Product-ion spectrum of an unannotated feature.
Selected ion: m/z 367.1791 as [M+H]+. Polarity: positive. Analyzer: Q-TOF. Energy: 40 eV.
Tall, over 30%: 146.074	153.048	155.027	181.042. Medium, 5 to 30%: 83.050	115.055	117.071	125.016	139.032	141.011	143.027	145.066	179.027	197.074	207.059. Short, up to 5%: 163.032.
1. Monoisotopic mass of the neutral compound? 366.1710
2. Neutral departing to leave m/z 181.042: C9H18N2O2
3. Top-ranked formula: C19H27ClN2O3
4. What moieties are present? lactam; tertiary amine; benzene ring; aryl chloride
5. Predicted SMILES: c1cc(Cl)cc(CN2CCCN(CC)C(=O)C2)c1OCC1CCCO1
